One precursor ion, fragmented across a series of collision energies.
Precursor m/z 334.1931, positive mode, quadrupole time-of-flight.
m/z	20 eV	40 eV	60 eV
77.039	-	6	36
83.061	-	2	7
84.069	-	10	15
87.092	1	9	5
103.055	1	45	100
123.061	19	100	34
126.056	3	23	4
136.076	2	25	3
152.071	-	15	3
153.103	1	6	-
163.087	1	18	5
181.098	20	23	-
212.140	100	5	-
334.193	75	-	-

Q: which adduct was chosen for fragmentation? [M+H]+. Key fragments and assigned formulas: 212.140 C10H18N3O2+; 181.098 C9H13N2O2+; 163.087 C9H11N2O+; 152.071 C8H10NO2+; 136.076 C8H10NO+; 126.056 C6H8NO2+; 123.061 C8H8F+; 84.069 C4H8N2+. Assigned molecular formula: C18H24FN3O2. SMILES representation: c1c(F)cccc1C(C)N1CCN(C(=O)C2(C(=O)NC)CC2)CC1.
